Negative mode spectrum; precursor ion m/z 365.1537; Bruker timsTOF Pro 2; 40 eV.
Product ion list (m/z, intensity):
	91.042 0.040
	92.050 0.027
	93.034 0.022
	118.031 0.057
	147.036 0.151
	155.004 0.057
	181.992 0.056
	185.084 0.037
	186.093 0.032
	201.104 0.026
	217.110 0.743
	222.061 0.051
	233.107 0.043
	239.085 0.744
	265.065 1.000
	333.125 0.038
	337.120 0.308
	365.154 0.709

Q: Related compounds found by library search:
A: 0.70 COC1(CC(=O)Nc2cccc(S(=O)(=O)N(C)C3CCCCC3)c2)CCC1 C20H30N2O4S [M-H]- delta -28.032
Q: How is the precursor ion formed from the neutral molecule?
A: [M-H]-
Q: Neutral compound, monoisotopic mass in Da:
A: 366.1613
Q: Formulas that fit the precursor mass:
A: C21H23ClN4 (-0.4 ppm), C18H26N2O4S (-1.0 ppm), C12H25F3N2O7 (-1.1 ppm), C14H22N8O2S (+6.4 ppm); 78 CHNOPSFCl formulas within 10 ppm
Q: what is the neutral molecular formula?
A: C18H26N2O4S
Q: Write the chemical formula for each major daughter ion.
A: 337.120 C16H21N2O4S-, 265.065 C12H13N2O3S-, 239.085 C11H15N2O2S-, 217.110 C13H15NO2-, 147.036 C5H9NO2S-
Q: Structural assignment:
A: COC1(CC(=O)Nc2ccc(S(=O)(=O)NC3CCCC3)cc2)CCC1
